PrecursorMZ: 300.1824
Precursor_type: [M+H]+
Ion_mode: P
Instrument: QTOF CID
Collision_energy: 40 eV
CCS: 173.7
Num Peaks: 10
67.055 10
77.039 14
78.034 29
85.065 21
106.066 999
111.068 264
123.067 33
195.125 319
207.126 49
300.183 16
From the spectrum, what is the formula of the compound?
C16H21N5O
Annotation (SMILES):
c1cc(NC2CCCOC2)nc(NCCc2cccnc2)n1
